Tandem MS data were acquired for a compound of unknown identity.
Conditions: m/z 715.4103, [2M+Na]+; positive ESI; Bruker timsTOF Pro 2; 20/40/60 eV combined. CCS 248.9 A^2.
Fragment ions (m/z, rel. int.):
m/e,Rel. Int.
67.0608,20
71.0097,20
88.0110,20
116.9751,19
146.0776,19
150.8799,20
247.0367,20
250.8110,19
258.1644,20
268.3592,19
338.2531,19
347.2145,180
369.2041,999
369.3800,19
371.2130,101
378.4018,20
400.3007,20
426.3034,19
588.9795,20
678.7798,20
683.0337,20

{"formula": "C17H26N6O2", "groups": "amide; pyrazole", "smiles": "Cc1n[nH]c(C2CCOC2CN(C)C(=O)Cc2c(C)nn(C)c2C)n1"}
